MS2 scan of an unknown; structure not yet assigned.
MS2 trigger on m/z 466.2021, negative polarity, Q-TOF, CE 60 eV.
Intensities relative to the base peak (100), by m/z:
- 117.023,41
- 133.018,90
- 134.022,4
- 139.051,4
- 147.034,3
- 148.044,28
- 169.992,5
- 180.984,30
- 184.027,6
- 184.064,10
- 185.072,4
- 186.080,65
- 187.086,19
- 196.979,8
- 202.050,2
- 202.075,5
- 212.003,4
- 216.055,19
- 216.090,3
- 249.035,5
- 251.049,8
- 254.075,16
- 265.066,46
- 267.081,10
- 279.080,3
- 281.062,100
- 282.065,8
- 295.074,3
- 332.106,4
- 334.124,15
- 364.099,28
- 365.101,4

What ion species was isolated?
[M-H]-
Candidate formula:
C22H33N3O6S
What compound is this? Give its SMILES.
COc1ccc(S(=O)(=O)N2CCCCC2)cc1NC(=O)C1CCCN1C(=O)OC(C)(C)C
Assigned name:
tert-butyl 2-{[2-methoxy-5-(piperidine-1-sulfonyl)phenyl]carbamoyl}pyrrolidine-1-carboxylate
